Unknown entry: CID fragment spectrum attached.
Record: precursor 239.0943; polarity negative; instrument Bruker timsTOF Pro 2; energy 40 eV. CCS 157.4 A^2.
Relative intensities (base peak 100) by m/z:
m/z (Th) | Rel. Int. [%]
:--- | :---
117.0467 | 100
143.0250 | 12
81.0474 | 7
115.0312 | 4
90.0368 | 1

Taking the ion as [M-H]-, the neutral mass is 239.0943 + 1.0073 = 240.1016 Da.
Searched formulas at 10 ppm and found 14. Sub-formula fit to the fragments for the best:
C5H14ClFN8 +0.7 ppm, 91%
C13H12N4O +1.9 ppm, 100%
C10H13FN4O2 -2.8 ppm, 91%
C11H17N2O2P -4.9 ppm, 91%
In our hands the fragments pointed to C13H12N4O: +1.9 ppm, RDBE 10.
Product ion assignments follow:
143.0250 C8H3N2O-, loss of C5H8N2
117.0467 C7H5N2-, loss of C6H6N2O
115.0312 C7H3N2-, loss of C6H8N2O
81.0474 C4H5N2-, loss of C9H6N2O
Substructures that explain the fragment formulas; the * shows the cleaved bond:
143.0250 *C(=O)Nc1ccc(C#N)cc1
117.0467 *Nc1ccc(C#N)cc1
115.0312 *Nc1ccc(C#N)cc1
81.0474 *n1cc(C)cn1
The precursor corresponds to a C13H12N4O species with structure Cc1cnn(CC(=O)Nc2ccc(C#N)cc2)c1.
